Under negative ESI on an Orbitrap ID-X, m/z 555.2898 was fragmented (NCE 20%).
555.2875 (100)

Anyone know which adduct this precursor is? [M-H]-. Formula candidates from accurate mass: C31H44N2O5S (0.0 ppm), C25H47Cl2FN4O4 (+2.2 ppm), C25H47Cl2F5N2O (-2.7 ppm); 135 CHNOPSFCl formulas within 5 ppm. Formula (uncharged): C31H44N2O5S. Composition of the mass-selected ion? C31H43N2O5S-.
